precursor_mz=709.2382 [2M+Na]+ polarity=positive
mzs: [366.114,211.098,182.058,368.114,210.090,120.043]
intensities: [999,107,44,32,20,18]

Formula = C19H21NO3S
Precursor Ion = C38H42N2NaO6S2+
Fragments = 366.114 C19H21NNaO3S+; 182.058 C10H9NNaO+
Smiles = COc1cccc(S(=O)CC(=O)NC(c2ccccc2)C2CC2)c1
Instrument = Bruker timsTOF Pro 2
Collision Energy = 40 eV
Ccs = 262.9
